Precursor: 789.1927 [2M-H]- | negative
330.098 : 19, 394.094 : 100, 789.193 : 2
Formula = C19H19F2NO4S
Instrument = Bruker timsTOF Pro 2
Collision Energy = 20 eV
Ccs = 254.3
